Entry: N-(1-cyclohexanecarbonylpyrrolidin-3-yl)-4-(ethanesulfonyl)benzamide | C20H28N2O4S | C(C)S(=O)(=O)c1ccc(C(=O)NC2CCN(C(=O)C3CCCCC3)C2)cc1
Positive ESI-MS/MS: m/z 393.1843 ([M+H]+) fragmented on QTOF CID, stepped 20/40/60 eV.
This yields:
strong (>30%): 393.186 [C20H29N2O4S+] 283.111 [C13H19N2O3S+]
medium (5-30%): 197.028 [C9H9O3S+] 121.029 83.086 [C6H11+]
weak (<5%): 266.085 [C13H16NO3S+] 70.066 [C4H8N+]
CCS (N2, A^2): 206.0
